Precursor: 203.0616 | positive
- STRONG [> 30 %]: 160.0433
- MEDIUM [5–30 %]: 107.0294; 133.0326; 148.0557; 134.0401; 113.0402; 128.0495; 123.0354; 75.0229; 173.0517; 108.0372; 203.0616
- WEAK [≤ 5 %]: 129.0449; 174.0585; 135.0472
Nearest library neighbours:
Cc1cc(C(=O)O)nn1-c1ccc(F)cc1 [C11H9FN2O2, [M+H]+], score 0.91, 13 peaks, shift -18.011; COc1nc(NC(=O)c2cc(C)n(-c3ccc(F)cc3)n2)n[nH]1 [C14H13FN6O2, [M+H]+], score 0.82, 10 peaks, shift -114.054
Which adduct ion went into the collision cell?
[M+H-H2O]+
Exact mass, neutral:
220.0648
Composition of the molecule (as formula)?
C11H9FN2O2
How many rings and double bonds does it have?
8
Which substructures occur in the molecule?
carboxylic acid, benzene ring, pyrazole, aryl fluoride
What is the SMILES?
Cc1cc(C(=O)O)nn1-c1cccc(F)c1
Which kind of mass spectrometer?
Orbitrap ID-X
Which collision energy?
merged NCE 20/45/60
